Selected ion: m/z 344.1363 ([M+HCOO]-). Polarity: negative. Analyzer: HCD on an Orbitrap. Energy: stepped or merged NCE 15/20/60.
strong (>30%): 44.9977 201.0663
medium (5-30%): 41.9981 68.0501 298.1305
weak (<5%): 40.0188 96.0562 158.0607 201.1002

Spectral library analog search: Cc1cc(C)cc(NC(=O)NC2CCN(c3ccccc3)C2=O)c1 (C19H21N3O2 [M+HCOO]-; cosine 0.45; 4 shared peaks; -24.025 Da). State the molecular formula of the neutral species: C15H17N5O2. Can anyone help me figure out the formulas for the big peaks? 298.1305 C15H16N5O2-, 201.0663 C11H9N2O2-, 41.9981 CNO-. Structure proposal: CCn1nncc1C(=O)N1Cc2ccccc2CC1C(N)=O.
